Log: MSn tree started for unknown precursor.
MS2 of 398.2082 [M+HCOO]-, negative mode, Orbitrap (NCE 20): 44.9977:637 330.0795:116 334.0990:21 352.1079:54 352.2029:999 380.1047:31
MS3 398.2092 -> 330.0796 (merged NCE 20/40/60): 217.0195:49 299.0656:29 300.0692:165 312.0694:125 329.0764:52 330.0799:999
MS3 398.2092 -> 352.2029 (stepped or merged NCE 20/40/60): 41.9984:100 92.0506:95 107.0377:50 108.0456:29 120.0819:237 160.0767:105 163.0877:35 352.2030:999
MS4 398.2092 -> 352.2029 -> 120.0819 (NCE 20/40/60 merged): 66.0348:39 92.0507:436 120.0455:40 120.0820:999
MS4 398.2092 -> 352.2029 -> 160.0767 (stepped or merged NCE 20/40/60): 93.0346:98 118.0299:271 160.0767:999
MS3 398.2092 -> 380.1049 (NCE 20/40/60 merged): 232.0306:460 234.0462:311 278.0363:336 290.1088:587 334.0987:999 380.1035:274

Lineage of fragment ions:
C22H28N3O4- -(CH2O2)-> C21H26N3O2- -(C13H16N2O2)-> C8H10N-
C22H28N3O4- -(CH2O2)-> C21H26N3O2- -(C11H16N2O)-> C10H10NO-
- Suggest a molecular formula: C21H27N3O2
- Annotated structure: COc1ccccc1N1CCC(CNC(=O)c2cc3c([nH]2)CCCC3)C1
